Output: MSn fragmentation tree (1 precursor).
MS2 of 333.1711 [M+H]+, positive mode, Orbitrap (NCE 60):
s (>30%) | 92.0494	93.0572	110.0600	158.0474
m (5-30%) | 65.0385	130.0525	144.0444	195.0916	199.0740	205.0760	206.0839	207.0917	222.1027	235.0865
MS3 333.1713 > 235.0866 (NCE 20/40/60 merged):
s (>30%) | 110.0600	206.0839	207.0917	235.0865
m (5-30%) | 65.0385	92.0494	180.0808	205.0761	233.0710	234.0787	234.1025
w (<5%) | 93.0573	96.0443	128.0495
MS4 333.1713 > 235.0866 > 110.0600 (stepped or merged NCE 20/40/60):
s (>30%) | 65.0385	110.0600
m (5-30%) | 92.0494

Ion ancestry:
C20H21N4O+ -(C5H10N2)-> C15H11N2O+ -(C9H3N)-> C6H8NO+
1. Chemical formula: C20H20N4O
2. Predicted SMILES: c12ccccc1cc(-c1nnc(CCCC)o1)n2Cc1ccccn1
